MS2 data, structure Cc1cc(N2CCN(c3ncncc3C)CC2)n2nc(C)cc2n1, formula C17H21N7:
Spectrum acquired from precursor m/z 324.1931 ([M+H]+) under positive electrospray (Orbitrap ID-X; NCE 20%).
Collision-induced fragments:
# Medium, 5-30%
136.0869 [C7H10N3+], 162.1026 [C9H12N3+], 189.1135 [C10H13N4+]
# Tall, above 30% of base peak
324.1933 [C17H22N7+]
